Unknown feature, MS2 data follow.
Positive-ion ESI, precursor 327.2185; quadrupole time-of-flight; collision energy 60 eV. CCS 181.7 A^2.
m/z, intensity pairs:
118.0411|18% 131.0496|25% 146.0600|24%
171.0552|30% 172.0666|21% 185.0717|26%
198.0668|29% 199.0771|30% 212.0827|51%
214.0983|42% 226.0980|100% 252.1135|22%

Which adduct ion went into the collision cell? [M+H]+
Q: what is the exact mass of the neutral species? 326.2107
Looking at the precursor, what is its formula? C19H27N4O+
MS2 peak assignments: 226.0980 C13H12N3O+, 214.0983 C12H12N3O+, 212.0827 C12H10N3O+
Neutral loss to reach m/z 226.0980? C6H15N
Which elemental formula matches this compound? C19H26N4O
Index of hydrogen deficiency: 9
What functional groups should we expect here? methoxy, tertiary amine, benzene ring
Enter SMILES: COc1ccccc1-c1ccc(N2CCCN(C(C)C)CC2)nn1
Record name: 1-[6-(2-methoxyphenyl)pyridazin-3-yl]-4-(propan-2-yl)-1,4-diazepane
